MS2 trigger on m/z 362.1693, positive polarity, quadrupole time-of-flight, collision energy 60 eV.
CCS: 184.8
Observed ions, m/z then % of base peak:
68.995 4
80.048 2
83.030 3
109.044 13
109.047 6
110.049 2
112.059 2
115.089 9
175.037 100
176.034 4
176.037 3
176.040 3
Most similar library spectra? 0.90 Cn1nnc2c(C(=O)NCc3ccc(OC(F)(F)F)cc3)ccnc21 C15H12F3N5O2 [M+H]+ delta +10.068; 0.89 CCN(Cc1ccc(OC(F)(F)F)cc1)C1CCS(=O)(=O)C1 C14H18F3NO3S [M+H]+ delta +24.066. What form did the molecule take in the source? [M+NH4]+. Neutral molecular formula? C16H19F3N2O3. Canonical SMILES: CC1CCC(C(N)=O)CN1C(=O)Cc1ccc(OC(F)(F)F)cc1.
